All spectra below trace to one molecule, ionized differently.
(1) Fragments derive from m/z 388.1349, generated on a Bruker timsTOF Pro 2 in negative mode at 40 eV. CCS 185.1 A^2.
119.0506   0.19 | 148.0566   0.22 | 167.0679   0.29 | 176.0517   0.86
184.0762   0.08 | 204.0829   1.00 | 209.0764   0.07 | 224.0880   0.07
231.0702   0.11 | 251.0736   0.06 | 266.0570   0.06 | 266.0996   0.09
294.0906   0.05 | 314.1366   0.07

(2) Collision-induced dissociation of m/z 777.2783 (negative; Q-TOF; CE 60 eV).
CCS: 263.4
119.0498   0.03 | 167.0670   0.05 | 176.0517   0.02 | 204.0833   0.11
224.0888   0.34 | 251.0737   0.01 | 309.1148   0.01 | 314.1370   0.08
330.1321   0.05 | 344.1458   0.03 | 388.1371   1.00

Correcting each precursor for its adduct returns 389.1422 from 388.1349 as [M-H]-; 389.1428 from 777.2783 as [2M-H]-.
So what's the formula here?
C21H21F2NO4
For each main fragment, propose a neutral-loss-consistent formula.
from the [M-H]- precursor, 184.0762 C12H10NO-; 119.0506 C8H7O-
Predicted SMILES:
CN(Cc1ccc(OCC(=O)O)cc1)C(=O)C1(c2c(F)cccc2F)CCC1
Which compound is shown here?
2-[4-({1-[1-(2,6-difluorophenyl)cyclobutyl]-N-methylformamido}methyl)phenoxy]acetic acid
